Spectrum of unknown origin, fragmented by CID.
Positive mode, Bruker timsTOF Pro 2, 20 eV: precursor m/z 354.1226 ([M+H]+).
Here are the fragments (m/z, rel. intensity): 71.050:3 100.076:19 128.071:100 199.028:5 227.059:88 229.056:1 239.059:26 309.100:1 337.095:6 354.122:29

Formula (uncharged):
C16H20ClN3O4
Detected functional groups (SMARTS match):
methoxy, primary amine, benzene ring, aryl chloride
Structure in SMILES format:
CCOc1c(Cl)cc(-c2noc(C3OCCC3CN)n2)cc1OC
